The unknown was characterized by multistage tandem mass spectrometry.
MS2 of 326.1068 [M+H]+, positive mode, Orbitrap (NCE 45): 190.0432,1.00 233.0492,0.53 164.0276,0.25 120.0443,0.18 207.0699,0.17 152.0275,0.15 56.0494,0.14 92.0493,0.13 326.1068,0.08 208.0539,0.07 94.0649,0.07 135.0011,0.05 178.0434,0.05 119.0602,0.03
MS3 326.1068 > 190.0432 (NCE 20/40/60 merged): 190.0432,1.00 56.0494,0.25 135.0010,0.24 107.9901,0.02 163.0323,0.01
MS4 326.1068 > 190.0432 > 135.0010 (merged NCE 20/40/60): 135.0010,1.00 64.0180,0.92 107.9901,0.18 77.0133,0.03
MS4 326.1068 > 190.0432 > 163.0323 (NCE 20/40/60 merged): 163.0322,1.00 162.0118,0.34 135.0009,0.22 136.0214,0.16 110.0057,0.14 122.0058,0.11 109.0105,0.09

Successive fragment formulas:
C16H16N5OS+ -(C7H8N2O)-> C9H8N3S+ -(C3H5N)-> C6H3N2S+
C16H16N5OS+ -(C7H8N2O)-> C9H8N3S+ -(CHN)-> C8H7N2S+
Determine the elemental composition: C16H15N5OS. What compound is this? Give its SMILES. O=C(Cc1cccnc1)NC1CN(c2ncnc3ccsc23)C1.
